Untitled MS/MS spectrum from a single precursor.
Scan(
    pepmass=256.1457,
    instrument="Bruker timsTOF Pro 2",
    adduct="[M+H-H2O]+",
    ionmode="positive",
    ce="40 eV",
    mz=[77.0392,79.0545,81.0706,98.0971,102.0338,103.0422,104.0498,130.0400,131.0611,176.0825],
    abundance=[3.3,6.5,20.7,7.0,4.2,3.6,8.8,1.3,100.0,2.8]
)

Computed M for [M+H-H2O]+: 256.1457 + 17.0033 = 273.1490
Mass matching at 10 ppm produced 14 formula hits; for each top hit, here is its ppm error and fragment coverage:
C12H20FN3O3 +0.4 ppm, 32%
C13H24NO3P -1.4 ppm, 32%
C15H19N3O2 +4.6 ppm, 100%
Top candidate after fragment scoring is C15H19N3O2 at +4.6 ppm with RDBE 8.
Breaking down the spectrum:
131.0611 C8H7N2+, loss of C7H11NO
104.0498 C7H6N+, loss of C8H12N2O
103.0422 C7H5N+, loss of C8H13N2O
102.0338 C7H4N+, loss of C8H14N2O
98.0971 C6H12N+, loss of C9H6N2O
81.0706 C6H9+, loss of C9H9N3O
79.0545 C6H7+, loss of C9H11N3O
77.0392 C6H5+, loss of C9H13N3O; phenyl
Fragment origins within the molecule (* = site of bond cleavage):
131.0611 *CNc1ccc(C#N)cc1
104.0498 *c1ccc(C#N)cc1
103.0422 *c1ccc(C#N)cc1
102.0338 *c1ccc(C#N)cc1
The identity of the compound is N#Cc1ccc(NCC(=O)NCC2(O)CCCC2)cc1, formula C15H19N3O2.
